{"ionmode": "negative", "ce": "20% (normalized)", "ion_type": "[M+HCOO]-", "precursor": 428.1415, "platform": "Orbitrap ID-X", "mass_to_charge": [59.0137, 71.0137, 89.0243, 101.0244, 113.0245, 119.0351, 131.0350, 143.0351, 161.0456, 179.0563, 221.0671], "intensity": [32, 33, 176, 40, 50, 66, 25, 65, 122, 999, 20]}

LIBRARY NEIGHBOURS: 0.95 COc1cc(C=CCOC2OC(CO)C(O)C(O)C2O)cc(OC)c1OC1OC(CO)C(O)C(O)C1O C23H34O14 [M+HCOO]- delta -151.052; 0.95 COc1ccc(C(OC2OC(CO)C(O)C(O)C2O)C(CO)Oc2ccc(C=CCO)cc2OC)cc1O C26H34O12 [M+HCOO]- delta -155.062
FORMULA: C14H25NO11
PRECURSOR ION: C15H26NO13-
FRAGMENTS: 179.0563 C6H11O6-, 161.0456 C6H9O5-, 143.0351 C6H7O4-, 119.0351 C4H7O4-, 113.0245 C5H5O3-, 101.0244 C4H5O3-, 89.0243 C3H5O3-, 71.0137 C3H3O2-
SMILES: CC(=O)NC1C(O)OC(CO)C(OC2OC(CO)C(O)C(O)C2O)C1O
NAME: N-acetyllactosamine
